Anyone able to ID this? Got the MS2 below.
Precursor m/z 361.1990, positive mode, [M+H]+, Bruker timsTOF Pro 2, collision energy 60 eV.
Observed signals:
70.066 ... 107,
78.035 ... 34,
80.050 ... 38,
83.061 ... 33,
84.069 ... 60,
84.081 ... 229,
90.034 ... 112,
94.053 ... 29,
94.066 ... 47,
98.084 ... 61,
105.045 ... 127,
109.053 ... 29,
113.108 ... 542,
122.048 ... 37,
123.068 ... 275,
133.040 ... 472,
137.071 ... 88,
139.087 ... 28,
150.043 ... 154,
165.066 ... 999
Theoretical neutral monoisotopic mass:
360.1910
Proposed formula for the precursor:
C17H25N6O3+
Which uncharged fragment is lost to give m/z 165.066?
C9H16N4O
Based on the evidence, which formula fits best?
C17H24N6O3
Functional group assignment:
methoxy, tertiary amine, urea, pyridine, piperazine
Annotated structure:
COc1cc(CNC(=O)N2CCN(C(C)c3nc(C)no3)CC2)ccn1
